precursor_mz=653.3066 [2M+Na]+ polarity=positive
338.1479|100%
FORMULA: C17H21N3O3
PRECURSOR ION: C34H42N6NaO6+
FRAGMENTS: 338.1479 C17H21N3NaO3+
RDBE: 9
INSTRUMENT: Bruker timsTOF Pro 2
COLLISION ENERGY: 40 eV
CCS: 256.6
